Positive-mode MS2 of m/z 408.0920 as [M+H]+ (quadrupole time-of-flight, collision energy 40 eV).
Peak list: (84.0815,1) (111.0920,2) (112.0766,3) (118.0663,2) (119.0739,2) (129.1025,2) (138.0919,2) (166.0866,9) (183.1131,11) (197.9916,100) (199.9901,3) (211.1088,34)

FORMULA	C18H22BrN3O3
SMILES	Cc1cc(N2CC(C(=O)N3CCC(C(N)=O)CC3)CC2=O)ccc1Br
